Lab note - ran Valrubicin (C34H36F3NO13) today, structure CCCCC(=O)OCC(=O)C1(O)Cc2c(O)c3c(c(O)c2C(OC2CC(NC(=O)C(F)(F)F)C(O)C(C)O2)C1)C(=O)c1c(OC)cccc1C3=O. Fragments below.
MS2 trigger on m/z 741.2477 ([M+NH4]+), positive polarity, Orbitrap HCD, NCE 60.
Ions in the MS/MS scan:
57.0696:100[C4H9+] 95.0487:35[C6H7O+] 333.0391:26 69.0331:24[C4H5O+] 113.0592:23[C6H9O2+] 85.0645:16[C5H9O+] 346.0455:15 67.0540:14[C5H7+]
